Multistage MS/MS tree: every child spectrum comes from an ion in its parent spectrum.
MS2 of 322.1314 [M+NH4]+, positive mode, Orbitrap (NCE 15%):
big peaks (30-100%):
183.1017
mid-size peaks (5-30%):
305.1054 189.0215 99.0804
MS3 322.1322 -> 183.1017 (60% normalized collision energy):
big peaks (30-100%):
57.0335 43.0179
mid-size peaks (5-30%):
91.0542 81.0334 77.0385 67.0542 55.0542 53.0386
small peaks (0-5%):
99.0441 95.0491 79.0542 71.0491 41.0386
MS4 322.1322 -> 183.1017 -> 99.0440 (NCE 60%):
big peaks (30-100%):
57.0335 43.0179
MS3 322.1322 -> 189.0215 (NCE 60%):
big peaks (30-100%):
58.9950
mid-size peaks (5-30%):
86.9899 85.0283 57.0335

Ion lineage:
C13H24NO6S+ -(C3H9NO3S)-> C10H15O3+
Q: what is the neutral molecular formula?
C13H20O6S
Which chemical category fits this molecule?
Fatty acids and conjugates
Proposed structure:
CC1CCC(=O)CC(SCC(O)C(=O)O)CCC(=O)O1
What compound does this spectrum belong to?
2-hydroxy-3-(10-methyl-2,7-dioxooxecan-5-yl)sulfanylpropanoic acid
